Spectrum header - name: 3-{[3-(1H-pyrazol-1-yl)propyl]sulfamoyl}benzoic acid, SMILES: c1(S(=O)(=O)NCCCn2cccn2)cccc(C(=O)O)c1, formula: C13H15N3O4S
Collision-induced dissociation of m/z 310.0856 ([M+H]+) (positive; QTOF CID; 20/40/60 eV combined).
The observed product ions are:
(81.0447;28)
(109.0763;81)
(121.0286;61)
(184.9909;22)
(214.0174;17)
(242.0481;15)
(292.0754;28)
(310.0861;100)
CCS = 166.9
